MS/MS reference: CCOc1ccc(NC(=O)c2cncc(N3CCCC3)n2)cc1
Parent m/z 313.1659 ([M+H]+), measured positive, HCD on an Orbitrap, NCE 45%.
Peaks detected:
moderate (5-30%): m/z 94.0647 106.0395 121.0755 131.0598 137.0830 149.0943 166.0971 215.0687 226.0971 313.1658
intense (above 30% of base peak): m/z 70.0647 148.0864
